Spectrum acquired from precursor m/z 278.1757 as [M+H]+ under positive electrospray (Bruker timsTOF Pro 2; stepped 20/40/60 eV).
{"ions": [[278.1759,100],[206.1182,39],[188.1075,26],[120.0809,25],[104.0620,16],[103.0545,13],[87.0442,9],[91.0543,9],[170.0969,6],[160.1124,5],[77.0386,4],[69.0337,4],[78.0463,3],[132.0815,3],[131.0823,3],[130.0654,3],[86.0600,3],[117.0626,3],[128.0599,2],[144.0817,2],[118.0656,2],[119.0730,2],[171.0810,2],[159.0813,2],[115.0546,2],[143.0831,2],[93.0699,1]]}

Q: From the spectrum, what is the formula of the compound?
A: C16H23NO3
Q: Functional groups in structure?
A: carboxylic acid, tertiary amine, benzene ring, morpholine
Q: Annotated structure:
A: C(CCC(=O)O)N1CC(c2ccccc2)OCC1(C)C
